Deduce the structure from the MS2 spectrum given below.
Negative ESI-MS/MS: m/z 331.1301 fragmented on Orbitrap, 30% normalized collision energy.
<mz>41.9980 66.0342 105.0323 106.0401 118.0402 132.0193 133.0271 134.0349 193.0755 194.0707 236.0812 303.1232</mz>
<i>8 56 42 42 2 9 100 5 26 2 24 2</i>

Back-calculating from [M-H]-, 331.1301 + 1.0073 yields a neutral mass of 332.1374 Da.
The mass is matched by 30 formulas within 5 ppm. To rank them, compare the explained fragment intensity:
C10H20N8O3S -1.6 ppm, 100%
C18H16N6O -3.6 ppm, 100%
C11H21N6O4P +3.6 ppm, 100%
Coverage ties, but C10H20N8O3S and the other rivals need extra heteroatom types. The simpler C18H16N6O is right (-3.6 ppm; RDBE 14).
Interpreting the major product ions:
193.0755 C13H9N2-, loss of C5H6N4O
66.0342 C4H4N-, loss of C14H11N5O
41.9980 CNO-, loss of C17H15N5; cyanate
Conclusion: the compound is O=C(Nc1cccn2nnnc12)C(Cc1ccccc1)n1cccc1, formula C18H16N6O.
